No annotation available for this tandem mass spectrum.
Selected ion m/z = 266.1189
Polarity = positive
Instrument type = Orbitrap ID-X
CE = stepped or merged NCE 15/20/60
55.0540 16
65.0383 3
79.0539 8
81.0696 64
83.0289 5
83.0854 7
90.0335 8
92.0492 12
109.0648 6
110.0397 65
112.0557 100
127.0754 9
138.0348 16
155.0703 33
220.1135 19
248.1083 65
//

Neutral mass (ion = [M+H]+): 266.1189 - 1.0073 = 265.1116 Da.
Against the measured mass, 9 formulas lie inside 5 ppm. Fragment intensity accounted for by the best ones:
C14H16FNO3 +0.8 ppm, 100%
C12H18F3NS +1.6 ppm, 72%
C7H16FN7OS -1.8 ppm, 81%
The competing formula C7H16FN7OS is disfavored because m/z 220.1135, explained by C14H16FNO3 as C13H15FNO+, is not a subformula ion of it.
Chosen: C14H16FNO3. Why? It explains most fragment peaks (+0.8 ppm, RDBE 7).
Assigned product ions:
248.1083 C14H15FNO2+, loss of water (H2O)
220.1135 C13H15FNO+, loss of formic acid (or H2O + CO) (CH2O2)
155.0703 C8H11O3+, loss of C6H6FN
138.0348 C7H5FNO+, loss of C7H12O2
112.0557 C6H7FN+, loss of C8H10O3
110.0397 C6H5FN+, loss of C8H12O3
92.0492 C6H6N+, loss of C8H11FO3
81.0696 C6H9+, loss of C8H8FNO3
55.0540 C4H7+, loss of C10H10FNO3
Portions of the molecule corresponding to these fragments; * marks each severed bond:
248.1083 *C(=O)C1CCCCC1C(=O)Nc1ccccc1F
220.1135 *C1CCCCC1C(=O)Nc1ccccc1F
155.0703 *C(=O)C1CCCCC1C(=O)O
138.0348 *C(=O)Nc1ccccc1F
Output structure O=C(O)C1CCCCC1C(=O)Nc1ccccc1F, formula C14H16FNO3.
